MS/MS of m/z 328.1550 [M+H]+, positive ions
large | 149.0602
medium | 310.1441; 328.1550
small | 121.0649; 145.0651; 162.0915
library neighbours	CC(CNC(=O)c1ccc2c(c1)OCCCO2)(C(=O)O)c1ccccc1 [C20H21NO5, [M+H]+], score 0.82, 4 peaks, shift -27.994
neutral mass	327.1471
candidate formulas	C19H21NO4 (+2.0 ppm), C14H30ClNOS2 (+6.1 ppm), C16H25NO4S (-8.3 ppm); 38 CHNOPSFCl formulas within 10 ppm
formula	C19H21NO4
groups	amide, alcohol, methoxy, benzene ring
smiles	COc1cc(C(=O)NC2(CO)COc3ccccc3C2)ccc1C
instrument	Bruker timsTOF Pro 2
collision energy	20 eV
ccs	177.5
